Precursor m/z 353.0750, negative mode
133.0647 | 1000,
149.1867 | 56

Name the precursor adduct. [M-H]-
Candidate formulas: C14H18N4O3S2 (+0.7 ppm), C15H18ClF3O4 (-6.5 ppm), C14H18F4N2S2 (-7.0 ppm), C8H18ClF3N6O2S (-8.4 ppm), C9H16F2N8OS2 (-9.5 ppm); 127 CHNOPSFCl formulas within 10 ppm
From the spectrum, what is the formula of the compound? C14H18N4O3S2
Contained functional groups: sulfonamide; urea; benzene ring; thiazole
Identify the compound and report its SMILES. Cc1cnc(NC(=O)NCc2ccc(S(=O)(=O)N(C)C)cc2)s1
Common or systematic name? 1-{[4-(dimethylsulfamoyl)phenyl]methyl}-3-(5-methyl-1,3-thiazol-2-yl)urea
MS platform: Bruker timsTOF Pro 2
Collision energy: 60 eV
CCS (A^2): 206.8
